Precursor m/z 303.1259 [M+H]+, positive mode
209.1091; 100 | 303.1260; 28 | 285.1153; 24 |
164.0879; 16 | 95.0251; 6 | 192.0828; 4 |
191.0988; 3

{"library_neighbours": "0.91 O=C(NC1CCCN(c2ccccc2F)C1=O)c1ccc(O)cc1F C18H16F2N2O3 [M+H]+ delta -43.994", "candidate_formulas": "C12H24F2O2S2 (+0.1 ppm), C15H15FN4O2 (+2.4 ppm), C10H22O10 (-8.8 ppm); 42 CHNOPSFCl formulas within 10 ppm", "formula": "C15H15FN4O2", "precursor_ion": "C15H16FN4O2+", "fragments": "285.1153 C15H14FN4O+, 209.1091 C11H14FN2O+, 192.0828 C11H11FNO+, 191.0988 C11H12FN2+, 164.0879 C10H11FN+", "rdbe": "10", "groups": "amide, lactam, benzene ring, pyrazole, aryl fluoride", "name": "N-[1-(2-fluorophenyl)-2-oxopiperidin-3-yl]-1H-pyrazole-4-carboxamide", "smiles": "O=C(NC1CCCN(c2ccccc2F)C1=O)c1cn[nH]c1", "instrument": "Bruker timsTOF Pro 2", "collision_energy": "20 eV", "ccs": "169.1"}
